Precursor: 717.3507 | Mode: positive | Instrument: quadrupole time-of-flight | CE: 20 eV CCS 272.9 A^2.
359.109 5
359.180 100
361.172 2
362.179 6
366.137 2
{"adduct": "[2M+H]+", "formula": "C20H26N2O2S"}
